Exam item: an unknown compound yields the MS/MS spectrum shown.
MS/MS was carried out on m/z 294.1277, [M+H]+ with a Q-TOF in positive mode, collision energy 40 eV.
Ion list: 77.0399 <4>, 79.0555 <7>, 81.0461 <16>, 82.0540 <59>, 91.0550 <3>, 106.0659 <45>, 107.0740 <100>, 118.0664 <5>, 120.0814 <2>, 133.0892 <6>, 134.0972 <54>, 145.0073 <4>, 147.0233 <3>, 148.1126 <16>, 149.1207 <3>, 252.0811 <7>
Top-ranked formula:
C14H19N3O2S
Which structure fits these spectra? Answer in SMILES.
c1nn(C)cc1S(=O)(=O)N(c1ccccc1C)C(C)C
Compound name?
1-methyl-N-(2-methylphenyl)-N-(propan-2-yl)-1H-pyrazole-4-sulfonamide
